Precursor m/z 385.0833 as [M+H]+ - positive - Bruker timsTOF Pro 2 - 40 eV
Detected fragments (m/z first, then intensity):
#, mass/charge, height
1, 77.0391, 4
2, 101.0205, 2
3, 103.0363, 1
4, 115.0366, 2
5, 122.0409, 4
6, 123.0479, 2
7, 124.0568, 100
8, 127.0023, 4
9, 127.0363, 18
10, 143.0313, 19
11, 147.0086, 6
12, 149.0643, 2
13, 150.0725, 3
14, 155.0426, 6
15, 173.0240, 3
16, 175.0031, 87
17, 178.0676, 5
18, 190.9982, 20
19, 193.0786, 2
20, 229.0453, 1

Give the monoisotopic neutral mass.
384.0755
Neutral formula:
C17H15F3N2O3S
Detected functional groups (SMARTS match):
lactam, sulfonamide, benzene ring, aryl fluoride
Q: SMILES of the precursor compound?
Cc1cc(S(=O)(=O)NC2CCN(c3ccccc3F)C2=O)c(F)cc1F
